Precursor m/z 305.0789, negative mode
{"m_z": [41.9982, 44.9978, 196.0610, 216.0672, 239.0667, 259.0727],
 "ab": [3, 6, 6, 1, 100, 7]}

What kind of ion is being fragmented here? [M+HCOO]-. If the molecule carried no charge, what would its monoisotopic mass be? 260.0808. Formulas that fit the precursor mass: C7H18Cl2N4O2 (+0.1 ppm), C10H13FN2O5 (-0.6 ppm), C11H17FN2S2 (-3.9 ppm); 15 CHNOPSFCl formulas within 5 ppm. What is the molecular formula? C10H13FN2O5. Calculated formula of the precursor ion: C11H14FN2O7-. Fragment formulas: 259.0727 C10H12FN2O5-, 239.0667 C10H11N2O5-, 196.0610 C9H10NO4-. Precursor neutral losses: CH2O2 (formic acid from the adduct) to 259.0727. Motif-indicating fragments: 41.9982 = cyanate. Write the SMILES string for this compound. CC1(F)C(O)C(CO)OC1n1ccc(=O)[nH]c1=O. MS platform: Orbitrap ID-X. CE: NCE 20%.
